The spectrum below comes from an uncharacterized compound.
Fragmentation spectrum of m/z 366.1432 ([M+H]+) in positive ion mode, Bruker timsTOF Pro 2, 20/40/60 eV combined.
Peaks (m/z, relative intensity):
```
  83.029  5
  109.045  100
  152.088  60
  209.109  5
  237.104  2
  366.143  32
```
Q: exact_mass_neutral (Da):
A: 365.1351
Q: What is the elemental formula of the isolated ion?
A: C18H19F3N3O2+
Q: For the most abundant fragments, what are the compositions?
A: 209.109 C11H14FN2O+; 152.088 C9H11FN+; 109.045 C7H6F+
Q: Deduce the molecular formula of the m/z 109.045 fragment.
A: C7H6F+
Q: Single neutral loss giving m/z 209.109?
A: C7H5F2NO
Q: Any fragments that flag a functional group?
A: 109.045 = fluorobenzyl
Q: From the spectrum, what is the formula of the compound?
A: C18H18F3N3O2
Q: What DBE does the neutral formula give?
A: 10
Q: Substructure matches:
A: amide; tertiary amine; benzene ring; aryl fluoride
Q: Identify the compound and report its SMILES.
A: CN(CC(=O)NCC(=O)Nc1ccc(F)c(F)c1)Cc1ccccc1F
